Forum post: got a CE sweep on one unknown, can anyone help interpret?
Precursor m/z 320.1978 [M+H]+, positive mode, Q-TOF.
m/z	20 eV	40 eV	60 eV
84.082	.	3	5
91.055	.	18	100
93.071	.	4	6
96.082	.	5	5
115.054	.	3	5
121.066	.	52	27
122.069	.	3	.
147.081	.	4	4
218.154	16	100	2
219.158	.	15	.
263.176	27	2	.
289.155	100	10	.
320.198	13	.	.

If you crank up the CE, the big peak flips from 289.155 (C16H21N2O3+) to 91.055 (C7H7+).
fragments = 289.155 C16H21N2O3+; 263.176 C15H23N2O2+; 218.154 C14H20NO+; 121.066 C8H9O+; 91.055 C7H7+
formula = C17H25N3O3
smiles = CNC(=O)NC(=O)CN1CCCC(Cc2ccccc2OC)C1
